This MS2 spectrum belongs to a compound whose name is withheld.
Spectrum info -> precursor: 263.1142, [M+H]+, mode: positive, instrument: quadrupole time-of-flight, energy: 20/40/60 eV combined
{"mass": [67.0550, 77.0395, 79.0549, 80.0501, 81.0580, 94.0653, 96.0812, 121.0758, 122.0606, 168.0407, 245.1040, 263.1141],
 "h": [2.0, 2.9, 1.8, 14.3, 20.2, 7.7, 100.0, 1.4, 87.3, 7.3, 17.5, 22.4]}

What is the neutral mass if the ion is [M+H]+? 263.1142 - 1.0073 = 262.1069 Da.
Note: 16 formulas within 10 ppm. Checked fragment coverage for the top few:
C12H14N4O3 +1.3 ppm, 100%
C7H15ClN8O +4.5 ppm, 100%
C10H19N2O4P -5.0 ppm, 100%
Equal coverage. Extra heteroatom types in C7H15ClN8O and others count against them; C12H14N4O3 stands (+1.3 ppm, RDBE 8).
Explaining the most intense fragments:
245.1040 C12H13N4O2+, loss of water (H2O)
122.0606 C7H8NO+, loss of C5H7N3O2
96.0812 C6H10N+, loss of C6H5N3O3
81.0580 C5H7N+, loss of C7H8N3O3
80.0501 C5H6N+, loss of C7H9N3O3
Verdict: Cc1ccc(C(=O)Nc2ccn(CC(=O)O)n2)n1C (formula C12H14N4O3).
